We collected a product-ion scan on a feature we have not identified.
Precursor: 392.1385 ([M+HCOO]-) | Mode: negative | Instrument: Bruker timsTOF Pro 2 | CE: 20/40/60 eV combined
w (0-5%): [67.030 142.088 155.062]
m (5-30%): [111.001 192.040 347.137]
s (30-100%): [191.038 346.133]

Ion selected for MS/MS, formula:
C19H23ClN3O4-
Which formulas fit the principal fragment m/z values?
346.133 C18H21ClN3O2-, 191.038 C10H8ClN2-, 111.001 C6H4Cl-
Which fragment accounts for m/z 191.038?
C10H8ClN2-
Give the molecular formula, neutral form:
C18H22ClN3O2
SMILES:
c1nccn1C(CNC(=O)CCC1CCOC1)c1ccc(Cl)cc1
